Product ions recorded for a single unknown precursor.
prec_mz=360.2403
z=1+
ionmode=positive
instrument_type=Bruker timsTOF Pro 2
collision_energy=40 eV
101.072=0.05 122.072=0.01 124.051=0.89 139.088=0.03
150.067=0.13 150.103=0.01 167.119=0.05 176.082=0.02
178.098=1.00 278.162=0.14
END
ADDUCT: [M+H]+
PRECURSOR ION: C19H30N5O2+
FRAGMENTS: 278.162 C13H20N5O2+, 178.098 C9H12N3O+, 167.119 C9H15N2O+, 150.067 C7H8N3O+, 139.088 C7H11N2O+, 124.051 C5H6N3O+, 101.072 C4H9N2O+
FORMULA: C19H29N5O2
RDBE: 8
SMILES: O=C1NCCCN1C1CCN(c2cncc(OC3CCCCC3)n2)CC1
NAME: 1-{1-[6-(cyclohexyloxy)pyrazin-2-yl]piperidin-4-yl}-1,3-diazinan-2-one
